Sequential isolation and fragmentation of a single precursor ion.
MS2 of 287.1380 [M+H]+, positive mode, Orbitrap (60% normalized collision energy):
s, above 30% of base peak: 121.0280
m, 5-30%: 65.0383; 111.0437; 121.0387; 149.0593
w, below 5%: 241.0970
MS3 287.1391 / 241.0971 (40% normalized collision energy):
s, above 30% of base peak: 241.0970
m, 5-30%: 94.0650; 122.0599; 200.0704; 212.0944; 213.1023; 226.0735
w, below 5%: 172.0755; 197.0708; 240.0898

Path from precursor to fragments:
C16H19N2O3+, minus C2H6O gives C14H13N2O2+
- Elemental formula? C16H18N2O3
- Give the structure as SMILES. CCOc1ccc(C(=O)Nc2c(C)ccn(C)c2=O)cc1
